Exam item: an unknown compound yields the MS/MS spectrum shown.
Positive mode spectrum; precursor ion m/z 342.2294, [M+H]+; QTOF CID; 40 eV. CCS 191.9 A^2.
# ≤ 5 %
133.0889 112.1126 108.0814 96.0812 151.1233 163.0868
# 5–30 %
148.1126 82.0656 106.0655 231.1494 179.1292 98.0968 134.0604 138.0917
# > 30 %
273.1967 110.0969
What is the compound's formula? C19H27N5O. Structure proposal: CC(C)c1ccccc1NC(=O)CN1CCC(Cn2ccnn2)CC1.
